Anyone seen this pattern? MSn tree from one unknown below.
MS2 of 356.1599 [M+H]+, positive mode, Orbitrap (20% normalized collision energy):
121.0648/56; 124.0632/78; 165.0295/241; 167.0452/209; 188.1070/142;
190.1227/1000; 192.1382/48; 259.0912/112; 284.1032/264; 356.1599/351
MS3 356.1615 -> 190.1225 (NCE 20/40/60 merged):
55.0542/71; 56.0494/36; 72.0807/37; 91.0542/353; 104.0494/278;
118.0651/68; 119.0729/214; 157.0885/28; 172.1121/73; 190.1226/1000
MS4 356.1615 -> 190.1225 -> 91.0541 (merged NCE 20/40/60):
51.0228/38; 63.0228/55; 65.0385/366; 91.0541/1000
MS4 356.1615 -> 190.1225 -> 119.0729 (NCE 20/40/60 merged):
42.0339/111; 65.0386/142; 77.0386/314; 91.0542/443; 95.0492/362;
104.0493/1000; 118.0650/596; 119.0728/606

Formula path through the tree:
C19H22N3O4+ -(C7H6N2O3)-> C12H16NO+ -(C5H9NO)-> C7H7+
C19H22N3O4+ -(C7H6N2O3)-> C12H16NO+ -(C4H7O)-> C8H9N+
1. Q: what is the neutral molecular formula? C19H21N3O4
2. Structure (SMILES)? Cc1ncc([N+](=O)[O-])cc1C(=O)N1CC(c2ccccc2)OCC1(C)C
